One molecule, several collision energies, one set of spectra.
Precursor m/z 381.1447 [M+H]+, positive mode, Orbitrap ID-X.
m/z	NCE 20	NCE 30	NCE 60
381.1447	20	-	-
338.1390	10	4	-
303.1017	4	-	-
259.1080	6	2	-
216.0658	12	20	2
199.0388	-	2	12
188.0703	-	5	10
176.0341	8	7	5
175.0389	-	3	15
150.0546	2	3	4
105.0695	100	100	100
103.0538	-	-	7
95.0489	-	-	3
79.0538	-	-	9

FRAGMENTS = 338.1390 C20H20NO4+, 216.0658 C12H10NO3+, 199.0388 C12H7O3+, 105.0695 C8H9+
FORMULA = C21H20N2O5
SMILES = CC1=C(C(=O)OCCc2ccccc2)C(c2ccc3c(c2)OCO3)NC(=O)N1
